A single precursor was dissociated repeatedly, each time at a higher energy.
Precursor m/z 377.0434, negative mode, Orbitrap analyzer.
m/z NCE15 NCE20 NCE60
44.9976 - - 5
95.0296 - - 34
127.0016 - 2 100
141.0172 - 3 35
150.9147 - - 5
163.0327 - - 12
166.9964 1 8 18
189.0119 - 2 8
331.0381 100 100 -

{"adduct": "[M+HCOO]-", "formula": "C16H13FN2OS2", "smiles": "S(CC(=O)Nc1ccc2sc(C)nc2c1)c1ccc(F)cc1"}
